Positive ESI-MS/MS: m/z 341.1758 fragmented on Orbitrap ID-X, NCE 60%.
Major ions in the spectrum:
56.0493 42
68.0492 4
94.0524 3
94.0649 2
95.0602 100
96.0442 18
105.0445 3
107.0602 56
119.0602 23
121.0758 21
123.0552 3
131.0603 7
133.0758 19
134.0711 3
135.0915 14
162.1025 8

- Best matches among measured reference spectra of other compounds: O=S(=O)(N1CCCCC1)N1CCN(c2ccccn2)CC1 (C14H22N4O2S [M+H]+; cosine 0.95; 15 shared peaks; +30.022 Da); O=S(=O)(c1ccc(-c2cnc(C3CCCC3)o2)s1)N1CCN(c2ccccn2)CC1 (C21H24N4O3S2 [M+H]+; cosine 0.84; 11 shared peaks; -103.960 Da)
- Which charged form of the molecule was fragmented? [M+H]+
- Formulas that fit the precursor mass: C18H25FO5 (-0.2 ppm), C12H18F2N10 (+0.4 ppm), C22H20N4 (-0.8 ppm); 22 CHNOPSFCl formulas within 5 ppm
- What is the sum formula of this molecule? C22H20N4
- Label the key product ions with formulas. 162.1025 C9H12N3+, 135.0915 C8H11N2+, 133.0758 C8H9N2+, 121.0758 C7H9N2+, 119.0602 C7H7N2+, 107.0602 C6H7N2+, 95.0602 C5H7N2+, 56.0493 C3H6N+
- Any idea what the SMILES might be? c1ccc(N2CCN(N=C3c4ccccc4-c4ccccc43)CC2)nc1
